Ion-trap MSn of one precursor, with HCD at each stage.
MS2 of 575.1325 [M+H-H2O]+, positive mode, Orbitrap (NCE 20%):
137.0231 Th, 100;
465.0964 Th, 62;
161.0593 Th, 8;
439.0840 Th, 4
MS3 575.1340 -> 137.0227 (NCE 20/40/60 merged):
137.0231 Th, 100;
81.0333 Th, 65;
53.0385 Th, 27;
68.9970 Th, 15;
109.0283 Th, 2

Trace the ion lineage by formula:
C34H23O9+ -(C27H18O6)-> C7H5O3+
Q: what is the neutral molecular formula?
C34H24O10
Which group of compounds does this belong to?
Phenylpropanoids and polyketides / 2-arylbenzofuran flavonoids
Can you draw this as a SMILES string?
CC12CC(c3ccc(O)cc3O1)C13OC1(c1ccc(O)cc1O)Oc1cc(-c4cc5ccc(O)cc5o4)cc(O)c1C3C2=O
Give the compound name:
Mulberrofuran q
Occurrence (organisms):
Morus alba, Morus mongolica
